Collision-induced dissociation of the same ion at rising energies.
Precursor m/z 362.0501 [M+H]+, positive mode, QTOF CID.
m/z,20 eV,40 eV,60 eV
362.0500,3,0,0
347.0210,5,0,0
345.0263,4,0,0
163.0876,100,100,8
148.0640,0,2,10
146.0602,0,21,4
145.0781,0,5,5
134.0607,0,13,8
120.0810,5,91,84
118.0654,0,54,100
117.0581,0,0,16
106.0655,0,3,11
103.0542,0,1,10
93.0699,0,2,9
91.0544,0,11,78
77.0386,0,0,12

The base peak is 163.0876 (C9H11N2O+) when the collision energy is low and 118.0654 (C8H8N+) when it is high.
- Annotate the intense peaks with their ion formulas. 163.0876 C9H11N2O+, 146.0602 C9H8NO+, 134.0607 C8H8NO+, 120.0810 C8H10N+, 118.0654 C8H8N+, 117.0581 C8H7N+, 106.0655 C7H8N+, 103.0542 C8H7+
- Which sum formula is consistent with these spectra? C16H16BrN3O2
- Record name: 3-({[(4-bromophenyl)carbamoyl]methyl}amino)-2-methylbenzamide
- Proposed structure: Cc1c(NCC(=O)Nc2ccc(Br)cc2)cccc1C(N)=O
